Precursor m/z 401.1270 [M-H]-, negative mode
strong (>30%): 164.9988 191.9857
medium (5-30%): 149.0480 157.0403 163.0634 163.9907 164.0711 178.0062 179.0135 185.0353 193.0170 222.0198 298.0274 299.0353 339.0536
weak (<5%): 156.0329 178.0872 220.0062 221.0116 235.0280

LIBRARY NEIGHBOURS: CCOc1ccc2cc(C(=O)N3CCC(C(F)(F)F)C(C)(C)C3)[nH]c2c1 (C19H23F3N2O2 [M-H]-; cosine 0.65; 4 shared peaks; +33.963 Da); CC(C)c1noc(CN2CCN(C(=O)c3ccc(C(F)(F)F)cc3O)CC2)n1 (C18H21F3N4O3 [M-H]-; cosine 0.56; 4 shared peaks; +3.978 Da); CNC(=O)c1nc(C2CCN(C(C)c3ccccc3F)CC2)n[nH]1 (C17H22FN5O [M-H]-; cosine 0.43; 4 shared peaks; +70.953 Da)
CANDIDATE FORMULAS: C19H19FN4O5 (+0.8 ppm), C21H23ClN2O4 (-0.9 ppm), C11H24Cl2F4N6O (+4.5 ppm), C12H19ClF4N8O (+9.0 ppm), C15H30O8S2 (-9.8 ppm); 161 CHNOPSFCl formulas within 10 ppm
FORMULA: C21H23ClN2O4
SMILES: COc1cc2c(C(=O)N(C)Cc3cc(OC)c(OC)cc3C)c[nH]c2cc1Cl
INSTRUMENT: Bruker timsTOF Pro 2
COLLISION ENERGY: 60 eV
CCS: 199.7
